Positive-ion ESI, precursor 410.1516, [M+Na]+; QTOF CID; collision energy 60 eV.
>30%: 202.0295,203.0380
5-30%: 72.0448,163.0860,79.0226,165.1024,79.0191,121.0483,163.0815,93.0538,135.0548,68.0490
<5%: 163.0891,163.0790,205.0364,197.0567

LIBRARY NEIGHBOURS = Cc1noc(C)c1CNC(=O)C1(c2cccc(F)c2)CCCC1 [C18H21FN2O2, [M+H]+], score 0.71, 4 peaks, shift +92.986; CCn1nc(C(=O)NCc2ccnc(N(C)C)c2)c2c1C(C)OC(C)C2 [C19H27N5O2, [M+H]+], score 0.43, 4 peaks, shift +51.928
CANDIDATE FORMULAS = C17H26FN3O4S (-1.1 ppm), C20H25N3O3S (+1.9 ppm), C22H23F2NO3 (-5.7 ppm), C12H26FN5O6S (+9.3 ppm); 94 CHNOPSFCl formulas within 10 ppm
FORMULA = C20H25N3O3S
FRAGMENTS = 203.0380 C9H10NNaOS+, 202.0295 C9H9NNaOS+, 72.0448 C3H6NO+
SMILES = Cc1noc(C)c1CSc1ccccc1C(=O)NCCC(=O)N1CCCC1
